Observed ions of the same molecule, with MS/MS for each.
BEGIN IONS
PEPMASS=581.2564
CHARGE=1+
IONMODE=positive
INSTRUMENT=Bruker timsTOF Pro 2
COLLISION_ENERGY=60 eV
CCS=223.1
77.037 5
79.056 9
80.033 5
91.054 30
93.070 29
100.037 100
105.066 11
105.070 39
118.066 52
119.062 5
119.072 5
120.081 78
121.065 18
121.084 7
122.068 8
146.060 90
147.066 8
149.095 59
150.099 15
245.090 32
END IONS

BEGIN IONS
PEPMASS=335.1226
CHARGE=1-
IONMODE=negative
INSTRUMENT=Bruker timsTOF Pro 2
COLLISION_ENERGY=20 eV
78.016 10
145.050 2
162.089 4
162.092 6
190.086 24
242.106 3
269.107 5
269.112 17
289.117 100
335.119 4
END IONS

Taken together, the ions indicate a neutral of 290.1246 from 581.2564 as [2M+H]+; 290.1244 from 335.1226 as [M+HCOO]-.
Q: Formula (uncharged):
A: C13H17F3N2O2
Q: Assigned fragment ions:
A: from the [2M+H]+ precursor, 149.095 C10H13O+; 146.060 C9H8NO+; 120.081 C8H10N+; 105.070 C8H9+; 100.037 C2H5F3N+
Q: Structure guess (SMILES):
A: CCOCc1ccc(CNC(=O)NCC(F)(F)F)cc1
Q: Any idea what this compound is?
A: 1-{[4-(ethoxymethyl)phenyl]methyl}-3-(2,2,2-trifluoroethyl)urea
